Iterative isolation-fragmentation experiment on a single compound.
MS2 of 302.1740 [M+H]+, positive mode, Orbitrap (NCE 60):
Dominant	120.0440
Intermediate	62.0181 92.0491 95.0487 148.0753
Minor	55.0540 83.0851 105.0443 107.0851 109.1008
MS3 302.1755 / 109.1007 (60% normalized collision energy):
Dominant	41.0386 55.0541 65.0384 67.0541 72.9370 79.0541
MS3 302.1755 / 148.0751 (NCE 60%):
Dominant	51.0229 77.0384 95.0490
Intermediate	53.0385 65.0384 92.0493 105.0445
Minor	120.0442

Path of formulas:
C18H24NO3+, minus C10H11NO3 gives C8H13+
C18H24NO3+, minus C9H14O2 gives C9H10NO+
{"formula": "C18H23NO3", "smiles": "C1CC2(C(=O)N(CC)c3ccccc3)OC(=O)C1(C)C2(C)C"}
